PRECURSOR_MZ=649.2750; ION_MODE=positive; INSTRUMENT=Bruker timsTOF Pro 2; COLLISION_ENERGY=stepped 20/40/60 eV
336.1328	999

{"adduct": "[2M+Na]+", "formula": "C17H19N3O3", "fragments": "336.1328 C17H19N3NaO3+"}
